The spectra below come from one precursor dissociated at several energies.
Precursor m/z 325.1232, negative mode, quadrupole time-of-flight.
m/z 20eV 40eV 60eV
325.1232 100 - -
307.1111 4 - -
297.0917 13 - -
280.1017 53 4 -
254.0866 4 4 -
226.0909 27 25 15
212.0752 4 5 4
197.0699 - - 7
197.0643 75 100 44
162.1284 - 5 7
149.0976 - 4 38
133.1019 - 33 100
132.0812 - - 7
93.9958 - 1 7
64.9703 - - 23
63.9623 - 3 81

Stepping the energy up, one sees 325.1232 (C15H21N2O4S-) lose its lead to 133.1019 (C10H13-).
Adduct:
[M-H]-
Exercise: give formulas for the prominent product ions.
297.0917 C13H17N2O4S-, 280.1017 C14H18NO3S-, 226.0909 C11H16NO2S-, 197.0643 C10H13O2S-, 133.1019 C10H13-, 64.9703 HO2S-, 63.9623 O2S-
Neutral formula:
C15H22N2O4S
Identify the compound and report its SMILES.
c1cc(S(=O)(=O)N2CCC(O)(C(N)=O)C2)ccc1C(C)CC
